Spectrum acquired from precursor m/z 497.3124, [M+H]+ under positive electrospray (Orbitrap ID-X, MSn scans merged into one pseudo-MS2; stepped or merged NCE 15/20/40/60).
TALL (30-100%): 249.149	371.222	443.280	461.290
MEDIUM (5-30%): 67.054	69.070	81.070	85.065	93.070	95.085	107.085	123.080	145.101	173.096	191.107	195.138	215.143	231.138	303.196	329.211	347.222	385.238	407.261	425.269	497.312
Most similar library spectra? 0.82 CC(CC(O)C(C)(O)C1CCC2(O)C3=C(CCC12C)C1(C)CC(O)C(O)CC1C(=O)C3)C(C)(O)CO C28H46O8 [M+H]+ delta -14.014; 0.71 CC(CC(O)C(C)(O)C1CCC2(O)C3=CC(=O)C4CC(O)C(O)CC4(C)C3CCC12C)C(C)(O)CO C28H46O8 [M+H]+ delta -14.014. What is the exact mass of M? 496.3036. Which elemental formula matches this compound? C27H44O8. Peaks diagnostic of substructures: 69.070 = prenyl cation. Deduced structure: CC(O)(CO)CCC(O)C(C)(O)C1CCC2(O)C3=CC(=O)C4CC(O)C(O)CC4(C)C3CCC12C. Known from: Vitex glabrata, Chenopodium quinoa, Vitex pinnata, Vitex canescens.
